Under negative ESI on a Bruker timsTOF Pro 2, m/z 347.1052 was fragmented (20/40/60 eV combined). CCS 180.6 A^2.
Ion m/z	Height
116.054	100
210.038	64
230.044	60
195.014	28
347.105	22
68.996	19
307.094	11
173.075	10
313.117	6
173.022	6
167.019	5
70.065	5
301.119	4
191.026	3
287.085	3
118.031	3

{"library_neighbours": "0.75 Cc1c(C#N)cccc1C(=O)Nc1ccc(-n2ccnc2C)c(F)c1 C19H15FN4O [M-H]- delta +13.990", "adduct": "[M-H]-", "formula": "C15H19F3N2O2S", "fragments": "230.044 C10H7F3NO2-, 210.038 C10H6F2NO2-, 195.014 C9H3F2NO2-, 116.054 C5H10NS-, 68.996 CF3-", "rdbe": "6", "smiles": "C(=O)(NC(c1ccc(OC)cc1)C(F)(F)F)N(C)C1CCSC1"}
